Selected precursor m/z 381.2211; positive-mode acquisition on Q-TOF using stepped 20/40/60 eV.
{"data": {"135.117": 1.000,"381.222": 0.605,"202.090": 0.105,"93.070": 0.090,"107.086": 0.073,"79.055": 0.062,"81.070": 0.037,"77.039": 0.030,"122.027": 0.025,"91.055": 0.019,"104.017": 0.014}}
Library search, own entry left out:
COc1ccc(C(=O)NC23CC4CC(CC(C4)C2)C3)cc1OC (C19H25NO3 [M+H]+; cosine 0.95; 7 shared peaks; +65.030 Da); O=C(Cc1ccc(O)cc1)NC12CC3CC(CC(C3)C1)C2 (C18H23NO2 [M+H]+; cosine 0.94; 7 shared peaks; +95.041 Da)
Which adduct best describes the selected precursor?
[M+H]+
Formula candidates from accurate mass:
C20H32N2O3S (+1.2 ppm), C18H34F2N2S2 (+1.8 ppm), C21H33O4P (+5.7 ppm), C20H35ClF2S (+5.8 ppm), C22H30F2O3 (-6.5 ppm); 50 CHNOPSFCl formulas within 10 ppm
Which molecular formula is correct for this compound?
C20H32N2O3S
Fragment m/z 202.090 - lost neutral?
C11H17NO
Groups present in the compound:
amide; sulfone; tertiary amine
What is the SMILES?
O=C(CN1CCS(=O)(=O)CC1C1CCC1)NC1C2CC3CC(C2)CC1C3
